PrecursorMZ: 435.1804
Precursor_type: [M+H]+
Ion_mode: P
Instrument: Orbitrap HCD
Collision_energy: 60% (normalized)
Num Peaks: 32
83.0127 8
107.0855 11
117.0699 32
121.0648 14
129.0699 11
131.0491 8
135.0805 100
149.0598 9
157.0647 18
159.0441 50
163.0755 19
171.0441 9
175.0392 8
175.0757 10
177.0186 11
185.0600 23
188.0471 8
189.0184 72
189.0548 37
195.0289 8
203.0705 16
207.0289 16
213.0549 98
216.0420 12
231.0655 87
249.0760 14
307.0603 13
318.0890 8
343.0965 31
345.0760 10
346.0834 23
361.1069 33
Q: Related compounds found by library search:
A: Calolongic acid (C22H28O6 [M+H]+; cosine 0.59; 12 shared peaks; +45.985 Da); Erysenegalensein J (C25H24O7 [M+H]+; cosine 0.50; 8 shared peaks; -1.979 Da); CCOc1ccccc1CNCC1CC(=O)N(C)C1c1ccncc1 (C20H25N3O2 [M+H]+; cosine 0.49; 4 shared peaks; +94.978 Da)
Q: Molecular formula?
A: C26H26O6
Q: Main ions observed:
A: 361.1069 C22H17O5+, 346.0834 C21H14O5+, 345.0760 C21H13O5+, 343.0965 C22H15O4+, 318.0890 C20H14O4+, 307.0603 C18H11O5+, 213.0549 C13H9O3+
Q: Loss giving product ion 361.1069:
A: C4H10O
Q: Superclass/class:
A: Isoflavonoids / Isoflavans
Q: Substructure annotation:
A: phenol; methoxy; benzene ring; prenyl
Q: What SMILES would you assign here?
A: C(C=C(C)C)c1c2c(c(O)c3c(=O)c(-c4ccc(O)cc4OC)coc13)C=CC(C)(C)O2
